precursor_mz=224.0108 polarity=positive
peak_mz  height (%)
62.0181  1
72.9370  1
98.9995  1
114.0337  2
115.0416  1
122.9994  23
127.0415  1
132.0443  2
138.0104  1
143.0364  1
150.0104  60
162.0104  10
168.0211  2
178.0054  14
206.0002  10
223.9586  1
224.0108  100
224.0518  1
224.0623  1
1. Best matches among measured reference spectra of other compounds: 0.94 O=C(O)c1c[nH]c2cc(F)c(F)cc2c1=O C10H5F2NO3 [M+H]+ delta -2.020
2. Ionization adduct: [M+H]+
3. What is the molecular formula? C10H6ClNO3
4. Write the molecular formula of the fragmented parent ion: C10H7ClNO3+
5. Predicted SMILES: O=C(O)c1c[nH]c2ccc(Cl)cc2c1=O
6. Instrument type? Orbitrap ID-X
7. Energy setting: NCE 20/60 merged
